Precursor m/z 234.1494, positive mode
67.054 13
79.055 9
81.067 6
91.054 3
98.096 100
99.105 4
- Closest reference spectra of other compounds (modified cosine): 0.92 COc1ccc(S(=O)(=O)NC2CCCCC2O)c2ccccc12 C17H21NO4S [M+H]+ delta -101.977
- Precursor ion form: [M+H-CH3OH]+
- Provide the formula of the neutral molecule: C15H23NO3
- Annotated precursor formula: C14H20NO2+
- Predicted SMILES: C1CC=CC1CC(=O)NC1(C(=O)OC)CCCCC1
- MS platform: Bruker timsTOF Pro 2
- Collision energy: 40 eV
- CCS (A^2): 151.1
